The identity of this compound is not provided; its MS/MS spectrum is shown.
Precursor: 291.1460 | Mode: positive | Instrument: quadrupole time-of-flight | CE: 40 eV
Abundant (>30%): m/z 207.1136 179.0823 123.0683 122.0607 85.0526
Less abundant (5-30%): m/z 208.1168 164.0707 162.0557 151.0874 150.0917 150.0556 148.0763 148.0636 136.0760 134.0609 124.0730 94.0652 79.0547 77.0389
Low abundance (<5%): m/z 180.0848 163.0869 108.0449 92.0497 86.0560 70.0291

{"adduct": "[M+H]+", "fragments": "207.1136 C11H15N2O2+, 179.0823 C9H11N2O2+, 122.0607 C7H8NO+", "formula": "C14H18N4O3", "rdbe": "8", "smiles": "COc1cccc(CN2CCOCC2c2nc(C)no2)n1"}
